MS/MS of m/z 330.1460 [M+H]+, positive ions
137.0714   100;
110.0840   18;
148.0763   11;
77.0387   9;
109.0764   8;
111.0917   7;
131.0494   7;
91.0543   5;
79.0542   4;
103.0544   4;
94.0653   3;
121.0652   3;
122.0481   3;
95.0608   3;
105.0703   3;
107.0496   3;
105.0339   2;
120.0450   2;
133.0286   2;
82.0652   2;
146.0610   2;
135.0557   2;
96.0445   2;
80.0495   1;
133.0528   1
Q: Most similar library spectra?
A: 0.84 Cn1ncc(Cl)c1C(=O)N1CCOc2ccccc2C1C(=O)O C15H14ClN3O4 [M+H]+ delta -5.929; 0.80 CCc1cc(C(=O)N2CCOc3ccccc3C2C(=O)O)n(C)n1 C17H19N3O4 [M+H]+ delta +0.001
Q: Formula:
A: C17H19N3O4
Q: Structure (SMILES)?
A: Cc1nn(C)c(C)c1C(=O)N1CCOc2ccccc2C1C(=O)O
Q: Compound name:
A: 4-(1,3,5-trimethyl-1H-pyrazole-4-carbonyl)-2,3,4,5-tetrahydro-1,4-benzoxazepine-5-carboxylic acid
Q: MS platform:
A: Bruker timsTOF Pro 2
Q: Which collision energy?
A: 60 eV
Q: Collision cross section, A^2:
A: 177.0
